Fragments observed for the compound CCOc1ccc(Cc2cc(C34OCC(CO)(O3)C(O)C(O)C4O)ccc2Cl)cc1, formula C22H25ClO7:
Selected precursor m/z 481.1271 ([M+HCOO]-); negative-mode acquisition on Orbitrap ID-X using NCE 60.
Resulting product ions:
mass  Intensity %
44.998  100.0
55.018  7.5
181.065  9.5
208.052  3.6
209.096  2.8
236.047  6.0
238.063  3.4
245.073  6.1
266.093  3.7
303.078  30.1
